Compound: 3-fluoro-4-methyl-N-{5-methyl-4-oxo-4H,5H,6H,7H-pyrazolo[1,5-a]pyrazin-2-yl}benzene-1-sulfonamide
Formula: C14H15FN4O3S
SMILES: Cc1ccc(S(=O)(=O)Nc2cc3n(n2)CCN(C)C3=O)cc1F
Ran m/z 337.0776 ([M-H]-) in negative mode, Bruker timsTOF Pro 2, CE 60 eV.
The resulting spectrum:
89.0395;41 | 109.0460;100 | 125.0407;13 | 165.0783;9 | 173.0088;7
